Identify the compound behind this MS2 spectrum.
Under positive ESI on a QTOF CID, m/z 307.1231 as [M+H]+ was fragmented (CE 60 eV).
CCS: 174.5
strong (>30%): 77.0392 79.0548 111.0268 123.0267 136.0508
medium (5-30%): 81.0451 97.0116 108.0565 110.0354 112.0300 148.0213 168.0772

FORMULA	C14H18N4O2S
SMILES	C(COC)n1ccc(NC(=O)N2CCc3sccc3C2)n1
NAME	N-[1-(2-methoxyethyl)-1H-pyrazol-3-yl]-4H,5H,6H,7H-thieno[3,2-c]pyridine-5-carboxamide
